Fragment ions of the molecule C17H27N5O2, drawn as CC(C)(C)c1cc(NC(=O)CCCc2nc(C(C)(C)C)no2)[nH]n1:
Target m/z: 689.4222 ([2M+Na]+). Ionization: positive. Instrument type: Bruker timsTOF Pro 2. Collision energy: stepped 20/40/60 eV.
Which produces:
356.2059 (1000)  300.1427 (115)  258.1225 (27)  689.4294 (22)
CCS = 258.0
